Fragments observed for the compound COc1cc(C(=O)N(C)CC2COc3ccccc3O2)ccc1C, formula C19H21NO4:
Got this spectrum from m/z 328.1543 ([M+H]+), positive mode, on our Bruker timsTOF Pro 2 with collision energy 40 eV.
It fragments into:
DOMINANT (> 30 %) at m/z 149.0604 [C9H9O2+].
INTERMEDIATE (5–30 %) at m/z 77.0395 [C6H5+] / 91.0552 [C7H7+] / 121.0657 [C8H9O+].
MINOR (≤ 5 %) at m/z 106.0422 [C7H6O+] / 147.0450 [C9H7O2+].
